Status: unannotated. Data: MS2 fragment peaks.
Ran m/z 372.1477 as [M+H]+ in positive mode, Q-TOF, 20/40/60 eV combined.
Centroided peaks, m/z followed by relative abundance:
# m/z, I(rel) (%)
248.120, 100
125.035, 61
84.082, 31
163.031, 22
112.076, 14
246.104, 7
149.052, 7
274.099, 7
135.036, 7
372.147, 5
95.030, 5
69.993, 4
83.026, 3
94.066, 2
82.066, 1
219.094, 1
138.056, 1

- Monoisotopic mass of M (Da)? 371.1394
- What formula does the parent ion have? C18H19FN5O3+
- Assigned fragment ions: 248.120 C13H15FN3O+; 163.031 C8H4FN2O+; 125.035 C5H5N2O2+; 112.076 C6H10NO+; 84.082 C5H10N+
- Suggest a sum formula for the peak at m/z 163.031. C8H4FN2O+
- Neutral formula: C18H18FN5O3
- What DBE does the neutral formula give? 12
- In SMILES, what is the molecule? Cc1cc(NC(=O)N2CCCC(c3nc(-c4ccc(F)cc4)no3)C2)no1
